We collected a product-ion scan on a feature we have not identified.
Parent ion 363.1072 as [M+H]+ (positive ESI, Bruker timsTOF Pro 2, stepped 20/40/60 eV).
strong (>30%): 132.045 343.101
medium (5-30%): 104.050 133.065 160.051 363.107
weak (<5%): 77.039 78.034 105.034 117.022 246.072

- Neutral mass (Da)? 362.0991
- Precursor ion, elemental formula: C17H14F3N4O2+
- Peak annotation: 343.101 C17H13F2N4O2+, 160.051 C8H6N3O+, 132.045 C8H6NO+
- Molecular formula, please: C17H13F3N4O2
- What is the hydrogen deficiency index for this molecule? 12
- Functional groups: amide, benzene ring, trifluoromethyl
- 2D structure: Cn1nnc2cc(C(=O)N3CCOc4ccc(C(F)(F)F)cc43)ccc21
